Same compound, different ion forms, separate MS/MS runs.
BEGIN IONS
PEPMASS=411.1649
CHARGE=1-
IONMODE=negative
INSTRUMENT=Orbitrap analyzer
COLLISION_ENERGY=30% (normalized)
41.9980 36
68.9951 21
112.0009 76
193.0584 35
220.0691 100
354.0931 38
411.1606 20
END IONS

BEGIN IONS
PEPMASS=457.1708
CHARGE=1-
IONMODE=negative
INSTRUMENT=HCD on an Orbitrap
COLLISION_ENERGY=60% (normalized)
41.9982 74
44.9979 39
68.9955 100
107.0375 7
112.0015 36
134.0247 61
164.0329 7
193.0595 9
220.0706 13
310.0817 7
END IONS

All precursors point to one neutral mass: 412.1722 from 411.1649 as [M-H]-; 412.1726 from 457.1708 as [M+HCOO]-.
Neutral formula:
C19H23F3N4O3
What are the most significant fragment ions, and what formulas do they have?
from the [M-H]- precursor, 68.9951 CF3-, 41.9980 CNO-
Assigned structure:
C(CCC)Oc1ccc(NC(=O)N2CCC(c3nnc(C(F)(F)F)o3)CC2)cc1
